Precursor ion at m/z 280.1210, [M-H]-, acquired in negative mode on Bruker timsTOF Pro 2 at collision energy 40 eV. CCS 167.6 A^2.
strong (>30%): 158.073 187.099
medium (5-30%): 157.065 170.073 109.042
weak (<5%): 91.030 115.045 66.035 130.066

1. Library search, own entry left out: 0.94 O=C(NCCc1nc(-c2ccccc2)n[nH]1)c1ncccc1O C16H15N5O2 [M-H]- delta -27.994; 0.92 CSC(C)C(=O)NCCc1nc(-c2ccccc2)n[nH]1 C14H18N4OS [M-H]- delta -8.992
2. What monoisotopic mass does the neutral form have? 281.1277
3. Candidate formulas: C15H15N5O (+2.2 ppm), C11H20FNO6 (+2.9 ppm), C15H23NS2 (+3.9 ppm), C9H20ClN5O3 (+10.0 ppm); 18 CHNOPSFCl formulas within 10 ppm
4. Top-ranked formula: C15H15N5O
5. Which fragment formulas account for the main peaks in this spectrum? 187.099 C10H11N4-; 170.073 C10H8N3-; 158.073 C9H8N3-; 109.042 C5H5N2O-
6. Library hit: N-[2-(3-phenyl-1H-1,2,4-triazol-5-yl)ethyl]-1H-pyrrole-2-carboxamide
7. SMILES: c1(CCNC(=O)c2ccc[nH]2)nc(-c2ccccc2)n[nH]1
